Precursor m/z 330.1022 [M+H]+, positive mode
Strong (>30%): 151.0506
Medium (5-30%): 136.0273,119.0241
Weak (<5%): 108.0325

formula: C15H15N5O2S
groups: methoxy; secondary amine; nitrile; urea; pyridine; thiophene
name: 3-{3-cyano-4H,5H,6H,7H-thieno[2,3-c]pyridin-2-yl}-1-(6-methoxypyridin-3-yl)urea
smiles: COc1ccc(NC(=O)Nc2sc3c(c2C#N)CCNC3)cn1
instrument: Bruker timsTOF Pro 2
collision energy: 40 eV
ccs: 185.4
